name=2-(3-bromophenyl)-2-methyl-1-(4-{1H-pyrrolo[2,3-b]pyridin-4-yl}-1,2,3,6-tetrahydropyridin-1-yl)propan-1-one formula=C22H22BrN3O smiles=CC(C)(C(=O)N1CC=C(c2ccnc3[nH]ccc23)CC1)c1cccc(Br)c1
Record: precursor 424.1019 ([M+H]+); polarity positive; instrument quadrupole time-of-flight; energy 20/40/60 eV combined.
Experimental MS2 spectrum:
MZ <- c(424.1027, 199.1113, 198.1033, 196.9970, 184.0877, 183.0924, 171.0926, 168.9655, 157.0768, 145.0766, 132.0688, 119.0608, 118.0780, 117.0702)
ab <- c(999, 588, 134, 313, 84, 45, 619, 230, 87, 50, 104, 48, 201, 82)
ann <- c("C22H23BrN3O+", NA, "C12H12N3+", "C9H10Br+", "C11H10N3+", "C12H11N2+", "C11H11N2+", NA, "C10H9N2+", "C9H9N2+", NA, "C7H7N2+", "C9H10+", "C9H9+")
